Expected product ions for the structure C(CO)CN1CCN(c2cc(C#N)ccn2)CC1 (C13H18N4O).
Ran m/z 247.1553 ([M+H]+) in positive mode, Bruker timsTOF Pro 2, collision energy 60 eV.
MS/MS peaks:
156.0566[9]  146.0716[17]  144.0562[9]  129.0453[2]  120.0563[14]  119.0606[17]  118.0533[3]  105.0451[7]  103.0295[100]  93.0452[4]  92.0494[5]  78.0343[2]  76.0184[30]  75.0109[3]
CCS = 162.4
